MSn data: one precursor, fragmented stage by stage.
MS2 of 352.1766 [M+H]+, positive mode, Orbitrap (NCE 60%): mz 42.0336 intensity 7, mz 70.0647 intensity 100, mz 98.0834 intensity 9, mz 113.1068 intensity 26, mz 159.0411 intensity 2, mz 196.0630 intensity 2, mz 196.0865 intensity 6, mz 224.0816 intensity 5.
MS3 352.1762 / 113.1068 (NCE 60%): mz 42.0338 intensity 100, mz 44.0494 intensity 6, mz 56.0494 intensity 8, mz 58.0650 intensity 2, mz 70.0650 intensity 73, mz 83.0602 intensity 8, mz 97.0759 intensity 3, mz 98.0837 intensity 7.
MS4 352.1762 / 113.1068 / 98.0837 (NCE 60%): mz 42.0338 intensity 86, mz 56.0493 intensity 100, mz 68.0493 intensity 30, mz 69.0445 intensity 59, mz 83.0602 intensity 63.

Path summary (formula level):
C19H22N5O2+, minus C13H9N3O2 gives C6H13N2+, minus CH3 gives C5H10N2+
Top-ranked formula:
C19H21N5O2
SMILES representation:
CN1CCN(CC(=O)N2c3ccccc3C(=O)Nc3cccnc32)CC1
Chemical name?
pirenzepine
